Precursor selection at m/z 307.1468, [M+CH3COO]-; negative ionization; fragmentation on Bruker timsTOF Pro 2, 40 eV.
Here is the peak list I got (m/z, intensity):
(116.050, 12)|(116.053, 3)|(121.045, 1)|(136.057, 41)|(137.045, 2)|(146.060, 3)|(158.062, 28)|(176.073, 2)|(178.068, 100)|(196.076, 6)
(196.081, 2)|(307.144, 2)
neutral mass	248.1325
fragments	196.076 C13H10NO-, 178.068 C10H9FNO-, 136.057 C8H7FN-, 116.050 C8H6N-
formula	C14H17FN2O
groups	amide; secondary amine; benzene ring; pyrrolidine; aryl fluoride
smiles	O=C(C1CCCN1)N1CCc2cc(F)ccc2C1
